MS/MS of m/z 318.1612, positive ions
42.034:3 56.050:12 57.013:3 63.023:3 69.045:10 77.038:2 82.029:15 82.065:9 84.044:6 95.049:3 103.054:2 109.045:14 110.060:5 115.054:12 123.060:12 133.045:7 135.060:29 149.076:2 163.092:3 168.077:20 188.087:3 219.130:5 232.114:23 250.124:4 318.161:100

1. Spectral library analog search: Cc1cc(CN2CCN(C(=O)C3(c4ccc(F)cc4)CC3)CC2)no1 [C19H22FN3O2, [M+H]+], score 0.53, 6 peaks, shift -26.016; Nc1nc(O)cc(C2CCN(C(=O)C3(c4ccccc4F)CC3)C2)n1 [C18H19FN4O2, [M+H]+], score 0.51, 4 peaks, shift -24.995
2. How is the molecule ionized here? [M+H]+
3. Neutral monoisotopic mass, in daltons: 317.1540
4. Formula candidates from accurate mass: C17H20FN3O2 (-0.1 ppm), C9H24FN5O4S (+2.0 ppm), C19H24ClNO (-2.3 ppm), C11H26Cl2FN5 (-3.2 ppm), C14H21F2N3O3 (-3.7 ppm); 15 CHNOPSFCl formulas within 5 ppm
5. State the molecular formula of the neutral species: C17H20FN3O2
6. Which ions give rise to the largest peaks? 168.077 C7H10N3O2+; 135.060 C9H8F+; 133.045 C9H6F+; 123.060 C8H8F+; 115.054 C9H7+; 109.045 C7H6F+; 82.065 C5H8N+; 56.050 C3H6N+
7. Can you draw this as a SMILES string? Cn1c(N2CCC(c3cccc(F)c3)CC2)cc(=O)n(C)c1=O
8. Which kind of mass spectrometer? Orbitrap ID-X, MSn scans merged into one pseudo-MS2
9. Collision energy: NCE 20/40/60 merged
